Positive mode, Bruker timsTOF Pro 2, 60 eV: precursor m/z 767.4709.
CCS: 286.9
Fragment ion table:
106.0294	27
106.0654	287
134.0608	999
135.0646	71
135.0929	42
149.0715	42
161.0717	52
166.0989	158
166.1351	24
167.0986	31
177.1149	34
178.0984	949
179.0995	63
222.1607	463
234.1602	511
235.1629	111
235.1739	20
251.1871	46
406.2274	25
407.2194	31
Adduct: [2M+H]+
Formula: C21H29N5O2
Fragments: 234.1602 C13H20N3O+; 178.0984 C9H12N3O+; 134.0608 C8H8NO+
Rdbe: 10
Smiles: Cn1cc(C2C(CNC(=O)c3cc[nH]c3C3CC3)CC(=O)N2C(C)(C)C)cn1
